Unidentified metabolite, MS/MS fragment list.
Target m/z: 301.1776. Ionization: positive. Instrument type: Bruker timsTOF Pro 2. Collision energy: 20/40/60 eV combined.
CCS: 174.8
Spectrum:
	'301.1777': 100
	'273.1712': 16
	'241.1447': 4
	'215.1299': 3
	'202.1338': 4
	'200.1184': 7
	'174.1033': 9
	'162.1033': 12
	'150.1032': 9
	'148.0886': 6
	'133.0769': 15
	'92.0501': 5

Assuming [M+H]+, what neutral mass results? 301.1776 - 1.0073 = 300.1703 Da.
Only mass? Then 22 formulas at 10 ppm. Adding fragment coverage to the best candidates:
C7H22ClFN10 +0.6 ppm, 64%
C15H20N6O +1.5 ppm, 100%
C12H21FN6O2 -2.3 ppm, 74%
C13H25N4O2P -4.0 ppm, 74%
C14H24N2O5 +6.0 ppm, 62%
Most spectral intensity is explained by C15H20N6O; it sits at +1.5 ppm with RDBE 9.
Annotated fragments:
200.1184 C12H14N3+, loss of C3H7N3O
174.1033 C10H12N3+, loss of C5H9N3O
162.1033 C9H12N3+, loss of C6H9N3O
150.1032 C8H12N3+, loss of C7H9N3O
133.0769 C8H9N2+, loss of C7H12N4O
Possible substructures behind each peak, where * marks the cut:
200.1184 *C1CN(c2cc(C)nc(C3CC3)n2)CC1*
174.1033 *CN(C*)c1cc(C)nc(C2CC2)n1
150.1032 *N(*)c1cc(C)nc(C2CC2)n1
133.0769 *c1cc(C)nc(C2CC2)n1
Our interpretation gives 2-cyclopropyl-4-[(3S,4S)-3-methoxy-4-(1H-1,2,3-triazol-4-yl)pyrrolidin-1-yl]-6-methylpyrimidine (C15H20N6O): COC1CN(c2cc(C)nc(C3CC3)n2)CC1c1c[nH]nn1
